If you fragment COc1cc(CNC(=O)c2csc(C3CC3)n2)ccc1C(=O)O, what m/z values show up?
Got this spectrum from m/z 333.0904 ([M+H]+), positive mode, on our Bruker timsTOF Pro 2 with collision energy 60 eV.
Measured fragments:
137.061,100 <C8H9O2+>; 122.037,87 <C7H6O2+>;
94.042,72 <C6H6O+>; 77.039,27 <C6H5+>;
91.055,21 <C7H7+>; 152.018,17 <C7H6NOS+>;
107.050,16 <C7H7O+>; 124.022,15 <C6H6NS+>
Ion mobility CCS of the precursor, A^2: 188.8
